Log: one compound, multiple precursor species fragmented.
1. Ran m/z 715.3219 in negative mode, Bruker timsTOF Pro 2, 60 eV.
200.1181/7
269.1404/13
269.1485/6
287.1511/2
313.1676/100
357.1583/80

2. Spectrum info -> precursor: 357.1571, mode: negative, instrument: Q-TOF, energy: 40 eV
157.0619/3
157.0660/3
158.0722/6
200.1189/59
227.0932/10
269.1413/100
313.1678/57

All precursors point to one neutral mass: 358.1646 from 715.3219 as [2M-H]-; 358.1644 from 357.1571 as [M-H]-.
Which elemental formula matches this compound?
C18H22N4O4
Note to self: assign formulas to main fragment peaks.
from the [2M-H]- precursor, 313.1676 C17H21N4O2-, 269.1404 C15H17N4O-, 200.1181 C12H14N3-
Give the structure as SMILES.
CC(C)n1ncc2c(C(=O)N3CCOC(C(=O)O)C3)cc(C3CC3)nc21
